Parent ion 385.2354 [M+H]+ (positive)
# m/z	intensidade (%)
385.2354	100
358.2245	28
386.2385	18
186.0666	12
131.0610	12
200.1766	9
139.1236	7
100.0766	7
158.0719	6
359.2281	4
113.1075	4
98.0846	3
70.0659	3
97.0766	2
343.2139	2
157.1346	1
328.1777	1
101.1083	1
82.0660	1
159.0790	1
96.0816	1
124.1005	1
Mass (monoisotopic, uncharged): 384.2274
Determine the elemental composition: C20H28N6O2
Signature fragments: 100.0766 = methylene-morpholinium
Deduced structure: CN1CCN(CC2CN(C(=O)Cc3ccc(-n4cnnc4)cc3)CCO2)CC1
MS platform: Bruker timsTOF Pro 2
Energy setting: stepped 20/40/60 eV
Collision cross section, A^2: 181.6
